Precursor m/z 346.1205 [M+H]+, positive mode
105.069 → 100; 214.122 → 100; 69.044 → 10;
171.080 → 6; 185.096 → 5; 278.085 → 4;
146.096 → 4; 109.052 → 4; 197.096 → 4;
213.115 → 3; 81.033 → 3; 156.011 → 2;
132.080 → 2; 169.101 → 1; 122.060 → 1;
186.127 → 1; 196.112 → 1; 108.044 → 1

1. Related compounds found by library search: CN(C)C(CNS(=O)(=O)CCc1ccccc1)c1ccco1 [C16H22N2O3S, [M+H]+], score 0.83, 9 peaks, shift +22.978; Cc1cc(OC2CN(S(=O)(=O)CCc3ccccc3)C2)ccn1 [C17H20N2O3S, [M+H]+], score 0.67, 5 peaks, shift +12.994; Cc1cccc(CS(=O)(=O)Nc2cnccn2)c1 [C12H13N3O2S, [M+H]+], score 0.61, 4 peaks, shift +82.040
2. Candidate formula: C17H19N3O3S
3. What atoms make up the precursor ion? C17H20N3O3S+
4. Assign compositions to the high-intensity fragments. 278.085 C14H16NO3S+; 105.069 C8H9+; 69.044 C3H5N2+
5. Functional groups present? sulfonamide; benzene ring; furan; pyrazole
6. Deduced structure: Cc1cccc(CS(=O)(=O)NCC(c2ccco2)n2cccn2)c1
7. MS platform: Orbitrap ID-X
8. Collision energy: NCE 20
